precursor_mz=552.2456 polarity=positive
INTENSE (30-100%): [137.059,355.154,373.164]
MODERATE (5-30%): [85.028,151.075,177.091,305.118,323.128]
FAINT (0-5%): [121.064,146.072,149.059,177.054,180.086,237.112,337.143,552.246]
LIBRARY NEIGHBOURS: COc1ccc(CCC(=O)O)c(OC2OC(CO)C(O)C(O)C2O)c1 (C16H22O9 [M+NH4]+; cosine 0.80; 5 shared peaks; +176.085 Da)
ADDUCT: [M+NH4]+
NEUTRAL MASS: 534.2101
CANDIDATE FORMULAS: C23H39ClF3O6P (-1.3 ppm), C27H34O11 (+3.1 ppm), C21H38F3N2O6PS (-4.2 ppm); 213 CHNOPSFCl formulas within 5 ppm
FORMULA: C27H34O11
FRAGMENTS: 373.164 C21H25O6+, 355.154 C21H23O5+, 137.059 C8H9O2+
DIAGNOSTIC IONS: 121.064 = methoxybenzyl
NP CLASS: Shikimates and Phenylpropanoids > Lignans > Dibenzylbutyrolactone lignans
SMILES: COc1ccc(CC2C(=O)OCC2Cc2ccc(OC3OC(CO)C(O)C(O)C3O)c(OC)c2)cc1OC
NAME: Styraxlignolide f
MAIN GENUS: Styrax
INSTRUMENT: Orbitrap ID-X
COLLISION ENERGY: NCE 15/20/60 merged
